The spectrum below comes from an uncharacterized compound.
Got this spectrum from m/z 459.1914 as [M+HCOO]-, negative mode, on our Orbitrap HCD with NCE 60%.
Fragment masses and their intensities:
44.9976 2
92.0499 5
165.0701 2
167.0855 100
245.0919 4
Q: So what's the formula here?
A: C26H26N2O3
Q: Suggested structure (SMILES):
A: O=C(NCC1CCCO1)c1cccc(NC(=O)C(c2ccccc2)c2ccccc2)c1
